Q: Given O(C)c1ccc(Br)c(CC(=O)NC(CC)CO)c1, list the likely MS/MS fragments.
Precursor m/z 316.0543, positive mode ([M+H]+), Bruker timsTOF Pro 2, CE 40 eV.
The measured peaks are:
over 30%: 198.976 [C8H8BrO+]. 5 to 30%: 120.058 [C8H8O+] 168.965 [C7H6Br+]. up to 5%: 90.047 [C7H6+] 90.092 [C4H12NO+] 91.055 [C7H7+] 92.062 [C7H8+].
